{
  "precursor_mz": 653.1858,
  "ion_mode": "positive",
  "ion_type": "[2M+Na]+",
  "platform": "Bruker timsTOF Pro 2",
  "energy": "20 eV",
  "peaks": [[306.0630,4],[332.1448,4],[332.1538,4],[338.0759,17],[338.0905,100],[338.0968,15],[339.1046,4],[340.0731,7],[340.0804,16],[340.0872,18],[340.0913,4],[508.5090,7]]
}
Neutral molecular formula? C13H18ClN3O4
Hydrogen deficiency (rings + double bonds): 6
